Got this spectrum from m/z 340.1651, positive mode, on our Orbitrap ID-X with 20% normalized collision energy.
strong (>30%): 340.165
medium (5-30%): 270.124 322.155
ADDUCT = [M+H]+
NEUTRAL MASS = 339.1583
PRECURSOR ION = C19H22N3O3+
FRAGMENTS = 322.155 C19H20N3O2+, 270.124 C15H16N3O2+
NEUTRAL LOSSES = H2O (water) to 322.155
FORMULA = C19H21N3O3
RDBE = 11
GROUPS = amide; methoxy; benzene ring; pyridine
SMILES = N1(C(=O)c2ccnc(NC(=O)C(C)C)c2)CCc2cc(OC)ccc21
